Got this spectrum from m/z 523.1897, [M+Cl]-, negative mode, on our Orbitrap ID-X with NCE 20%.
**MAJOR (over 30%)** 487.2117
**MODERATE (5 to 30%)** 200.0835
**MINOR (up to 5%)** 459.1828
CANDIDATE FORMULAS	C23H32N6O4S (-0.6 ppm), C17H31F3N6O7 (-0.7 ppm), C14H34FN10O4PS (-0.8 ppm), C16H34F6N6S2 (+2.5 ppm), C25H34Cl2N6 (-3.9 ppm); 122 CHNOPSFCl formulas within 5 ppm
FORMULA	C23H32N6O4S
FRAGMENTS	487.2117 C23H31N6O4S-
NEUTRAL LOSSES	ClH (hydrogen chloride) to 487.2117
CLASS	Benzene and substituted derivatives / Benzenesulfonamides
SMILES	c1(OCC)ccc(S(=O)(=O)N2CCN(CC)CC2)cc1-c1nc(=O)c2c(C)nc(CCC)n2[nH]1
NAME	2-[2-ethoxy-5-(4-ethylpiperazin-1-yl)sulfonylphenyl]-5-methyl-7-propyl-1H-imidazo[5,1-f][1,2,4]triazin-4-one
